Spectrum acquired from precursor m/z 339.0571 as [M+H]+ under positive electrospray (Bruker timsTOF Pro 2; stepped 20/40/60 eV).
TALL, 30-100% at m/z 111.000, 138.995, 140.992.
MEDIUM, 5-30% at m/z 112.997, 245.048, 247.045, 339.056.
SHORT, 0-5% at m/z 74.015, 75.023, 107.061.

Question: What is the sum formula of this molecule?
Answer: C15H15ClN2O3S
Question: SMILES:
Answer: CCS(=O)(=O)Nc1ccc(NC(=O)c2cccc(Cl)c2)cc1
